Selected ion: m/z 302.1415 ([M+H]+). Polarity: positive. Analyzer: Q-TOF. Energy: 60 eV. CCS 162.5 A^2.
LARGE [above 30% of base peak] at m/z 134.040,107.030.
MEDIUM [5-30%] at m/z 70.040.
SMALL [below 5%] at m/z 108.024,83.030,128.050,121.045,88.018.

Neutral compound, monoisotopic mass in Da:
301.1339
Parent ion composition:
C15H17FN5O+
Note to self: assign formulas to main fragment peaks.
134.040 C8H5FN+; 107.030 C7H4F+; 70.040 C2H4N3+
Formula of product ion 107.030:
C7H4F+
Product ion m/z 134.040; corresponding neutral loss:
C7H12N4O
Formula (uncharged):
C15H16FN5O
Equivalents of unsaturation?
10
Which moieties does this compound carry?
alcohol, tertiary amine, nitrile, benzene ring, pyrrolidine, aryl fluoride
Assigned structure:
N#Cc1ccc(F)c(CN2CCC(O)(Cn3ccnn3)C2)c1
